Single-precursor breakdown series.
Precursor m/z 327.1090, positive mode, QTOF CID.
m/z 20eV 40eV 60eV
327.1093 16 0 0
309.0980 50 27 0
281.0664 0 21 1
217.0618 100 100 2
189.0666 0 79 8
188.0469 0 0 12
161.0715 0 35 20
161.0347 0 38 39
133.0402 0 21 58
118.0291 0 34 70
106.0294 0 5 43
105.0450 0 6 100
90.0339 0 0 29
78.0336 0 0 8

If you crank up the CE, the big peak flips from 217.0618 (C11H9N2O3+) to 105.0450 (C6H5N2+).
Precursor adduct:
[M+H]+
What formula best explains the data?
C16H14N4O4
Annotated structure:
CCn1c(=O)[nH]c2cc(C(=O)Nc3cccnc3O)ccc2c1=O
